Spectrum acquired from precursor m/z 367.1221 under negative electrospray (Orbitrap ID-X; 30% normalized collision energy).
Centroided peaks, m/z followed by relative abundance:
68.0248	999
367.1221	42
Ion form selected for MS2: [M-H]-. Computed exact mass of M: 368.1307. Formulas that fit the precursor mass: C10H24Cl2F2N6O2 (-3.3 ppm), C19H20N4O2S (-3.6 ppm), C10H22FN8O2PS (-3.9 ppm); 52 CHNOPSFCl formulas within 5 ppm. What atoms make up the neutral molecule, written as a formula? C19H20N4O2S. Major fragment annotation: 68.0248 C2H2N3-. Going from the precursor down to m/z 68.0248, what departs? C17H17NO2S. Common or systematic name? N-{4-[(1H-1,2,4-TRIAZOL-1-YL)METHYL]PHENYL}-5,6,7,8-TETRAHYDRONAPHTHALENE-2-SULFONAMIDE. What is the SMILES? C1CCCc2ccc(S(=O)(=O)Nc3ccc(Cn4cncn4)cc3)cc21.
